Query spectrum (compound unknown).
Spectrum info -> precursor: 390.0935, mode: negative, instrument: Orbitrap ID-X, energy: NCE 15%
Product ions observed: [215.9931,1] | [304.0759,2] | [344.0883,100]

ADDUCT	[M+HCOO]-
NEUTRAL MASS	345.0959
PRECURSOR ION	C15H18F2N3O5S-
FORMULA	C14H17F2N3O3S
RDBE	7
GROUPS	amide; pyrrolidine; thiophene
SMILES	CNC(=O)C1CCCN1C(=O)CNC(=O)c1ccsc1C(F)F
